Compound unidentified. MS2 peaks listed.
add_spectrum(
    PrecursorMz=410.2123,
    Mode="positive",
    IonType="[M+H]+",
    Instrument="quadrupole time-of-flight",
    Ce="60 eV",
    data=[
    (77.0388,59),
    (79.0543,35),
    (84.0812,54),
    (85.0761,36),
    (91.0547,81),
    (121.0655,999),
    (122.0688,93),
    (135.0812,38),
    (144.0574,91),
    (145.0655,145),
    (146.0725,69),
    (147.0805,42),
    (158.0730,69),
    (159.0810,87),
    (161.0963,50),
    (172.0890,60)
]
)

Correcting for [M+H]+, the parent compound comes out at 410.2123 - 1.0073 = 409.2050 Da.
Formula: C20H31N3O4S, +3.7 ppm, RDBE 7 (one of 80 candidates at 10 ppm).
The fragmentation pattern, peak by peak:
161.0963 C11H13O+, loss of C9H19N3O3S
159.0810 C11H11O+, loss of C9H21N3O3S
145.0655 C10H9O+, loss of C10H23N3O3S
121.0655 C8H9O+, loss of C12H23N3O3S
91.0547 C7H7+, loss of C13H25N3O4S; benzyl/tropylium
84.0812 C5H10N+, loss of C15H22N2O4S
77.0388 C6H5+, loss of C14H27N3O4S; phenyl
Record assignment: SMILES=COc1ccc(C2CCCCCN2CC(=O)N2CCN(S(C)(=O)=O)CC2)cc1; formula=C20H31N3O4S
Without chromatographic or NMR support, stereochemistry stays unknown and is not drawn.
